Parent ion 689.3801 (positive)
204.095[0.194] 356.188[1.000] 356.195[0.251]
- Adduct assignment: [2M+Na]+
- What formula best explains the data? C17H24FN5O
- Instrument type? Bruker timsTOF Pro 2
- Energy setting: 40 eV
- Collision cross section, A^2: 255.3
